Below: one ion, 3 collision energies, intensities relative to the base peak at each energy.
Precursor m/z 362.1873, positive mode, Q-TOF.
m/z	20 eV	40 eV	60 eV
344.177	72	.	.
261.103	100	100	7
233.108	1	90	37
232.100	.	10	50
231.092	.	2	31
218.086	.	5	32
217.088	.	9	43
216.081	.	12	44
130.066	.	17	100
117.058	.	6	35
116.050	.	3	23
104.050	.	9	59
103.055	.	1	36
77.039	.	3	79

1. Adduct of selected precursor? [M+H]+
2. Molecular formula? C22H23N3O2
3. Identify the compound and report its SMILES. Cc1ccccc1-c1nn(-c2ccccc2)cc1C(=O)NCC1(CO)CC1
